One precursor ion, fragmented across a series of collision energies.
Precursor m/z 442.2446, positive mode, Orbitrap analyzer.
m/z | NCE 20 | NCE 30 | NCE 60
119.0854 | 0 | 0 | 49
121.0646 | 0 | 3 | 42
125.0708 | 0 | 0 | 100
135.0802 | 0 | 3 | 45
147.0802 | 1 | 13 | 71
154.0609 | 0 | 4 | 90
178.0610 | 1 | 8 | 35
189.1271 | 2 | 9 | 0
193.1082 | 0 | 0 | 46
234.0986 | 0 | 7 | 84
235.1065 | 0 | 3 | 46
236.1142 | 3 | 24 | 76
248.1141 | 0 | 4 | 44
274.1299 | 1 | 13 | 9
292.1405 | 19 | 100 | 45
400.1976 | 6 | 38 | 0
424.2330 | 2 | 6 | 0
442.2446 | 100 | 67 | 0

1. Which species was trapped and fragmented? [M+H]+
2. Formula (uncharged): C23H31N5O4
3. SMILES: C(O)(COc1cc(C)ccc1C(C)C)Cn1c(N2CCCC2)nc2c1c(=O)[nH]c(=O)n2C
